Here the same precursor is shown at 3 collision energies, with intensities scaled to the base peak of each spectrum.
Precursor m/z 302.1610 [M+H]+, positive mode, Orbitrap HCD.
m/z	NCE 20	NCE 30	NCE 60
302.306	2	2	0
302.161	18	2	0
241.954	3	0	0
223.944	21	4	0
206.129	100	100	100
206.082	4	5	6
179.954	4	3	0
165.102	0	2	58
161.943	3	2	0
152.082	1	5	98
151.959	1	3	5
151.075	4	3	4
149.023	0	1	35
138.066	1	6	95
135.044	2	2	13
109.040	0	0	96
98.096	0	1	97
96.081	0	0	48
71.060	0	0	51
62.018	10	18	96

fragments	206.129 C11H16N3O+, 165.102 C9H13N2O+, 152.082 C7H10N3O+, 138.066 C6H8N3O+, 109.040 C5H5N2O+, 98.096 C6H12N+, 96.081 C6H10N+
formula	C15H19N5O2
smiles	Cn1cnc(N2CCC(COc3cnccn3)CC2)cc1=O
name	3-methyl-6-{4-[(pyrazin-2-yloxy)methyl]piperidin-1-yl}-3,4-dihydropyrimidin-4-one
